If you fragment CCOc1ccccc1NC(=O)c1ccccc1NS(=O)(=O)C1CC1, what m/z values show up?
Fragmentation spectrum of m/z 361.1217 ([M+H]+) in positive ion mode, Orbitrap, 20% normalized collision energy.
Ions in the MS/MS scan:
132.0443 35
132.0807 34
138.0912 578
159.0679 21
160.0756 127
165.9958 38
224.0378 999
